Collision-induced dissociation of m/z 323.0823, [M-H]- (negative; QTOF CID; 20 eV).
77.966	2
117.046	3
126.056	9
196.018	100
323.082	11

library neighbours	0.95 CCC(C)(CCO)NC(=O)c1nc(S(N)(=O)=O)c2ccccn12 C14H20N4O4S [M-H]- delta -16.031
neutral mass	324.0892
formula	C13H16N4O4S
precursor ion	C13H15N4O4S-
fragments	196.018 C7H6N3O2S-, 126.056 C6H8NO2-
smiles	NS(=O)(=O)c1nc(C(=O)NCC(O)C2CC2)n2ccccc12
name	N-(2-cyclopropyl-2-hydroxyethyl)-1-sulfamoylimidazo[1,5-a]pyridine-3-carboxamide
